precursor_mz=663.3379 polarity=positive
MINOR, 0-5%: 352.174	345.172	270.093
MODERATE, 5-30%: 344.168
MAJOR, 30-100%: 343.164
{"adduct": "[2M+Na]+", "formula": "C17H24N2O4", "precursor_ion": "C34H48N4NaO8+", "fragments": "343.164 C17H24N2NaO4+", "instrument": "Bruker timsTOF Pro 2", "collision_energy": "60 eV", "ccs": "258.8"}
